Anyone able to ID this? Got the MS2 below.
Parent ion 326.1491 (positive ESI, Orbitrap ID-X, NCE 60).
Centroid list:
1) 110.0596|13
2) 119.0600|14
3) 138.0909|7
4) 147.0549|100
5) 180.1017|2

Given [M+H]+, one obtains M = 326.1491 - 1.0073 = 325.1418 Da.
My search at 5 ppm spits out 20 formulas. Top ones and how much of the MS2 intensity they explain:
C13H20ClN7O +0.1 ppm, 100%
C12H20N7O2P +0.7 ppm, 100%
C11H16FN9O2 +2.2 ppm, 100%
C18H19N3O3 -2.5 ppm, 100%
Fragment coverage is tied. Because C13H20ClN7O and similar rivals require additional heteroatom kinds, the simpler C18H19N3O3 is chosen (-2.5 ppm; RDBE 11).
Candidate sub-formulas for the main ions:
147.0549 C8H7N2O+, loss of C10H13NO2
138.0909 C8H12NO+, loss of C10H8N2O2
119.0600 C7H7N2+, loss of C11H13NO3
110.0596 C6H8NO+, loss of C12H12N2O2
Rough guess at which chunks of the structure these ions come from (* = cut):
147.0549 *C1Nc2ccccc2NC1=O
138.0909 *Nc1ccc(OCC)cc1
110.0596 *Nc1ccc(O*)cc1
Annotation: CCOc1ccc(NC(=O)CC2Nc3ccccc3NC2=O)cc1, C18H19N3O3
